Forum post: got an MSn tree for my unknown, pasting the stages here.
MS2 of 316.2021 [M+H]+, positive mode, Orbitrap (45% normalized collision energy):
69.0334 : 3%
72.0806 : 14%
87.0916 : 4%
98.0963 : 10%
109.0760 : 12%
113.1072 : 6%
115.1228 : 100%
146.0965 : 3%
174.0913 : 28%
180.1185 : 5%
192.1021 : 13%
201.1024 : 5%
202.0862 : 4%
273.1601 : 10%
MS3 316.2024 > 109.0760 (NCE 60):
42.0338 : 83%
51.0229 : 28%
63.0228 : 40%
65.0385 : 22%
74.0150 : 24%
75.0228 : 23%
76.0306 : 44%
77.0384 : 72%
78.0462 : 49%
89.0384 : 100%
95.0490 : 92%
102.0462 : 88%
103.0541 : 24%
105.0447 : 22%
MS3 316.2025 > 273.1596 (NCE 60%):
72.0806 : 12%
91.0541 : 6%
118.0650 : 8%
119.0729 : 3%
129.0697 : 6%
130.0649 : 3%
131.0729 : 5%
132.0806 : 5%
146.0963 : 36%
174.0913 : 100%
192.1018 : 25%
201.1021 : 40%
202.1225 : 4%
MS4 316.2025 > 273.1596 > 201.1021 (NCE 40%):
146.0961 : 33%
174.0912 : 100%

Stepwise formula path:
C18H26N3O2+ -(C12H17NO2)-> C6H9N2+
C18H26N3O2+ -(C2H5N)-> C16H21N2O2+ -(C4H8O)-> C12H13N2O+
{"formula": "C18H25N3O2", "smiles": "CCN1CCN(C(=O)Cc2cccc(N3CCCC3=O)c2)CC1"}
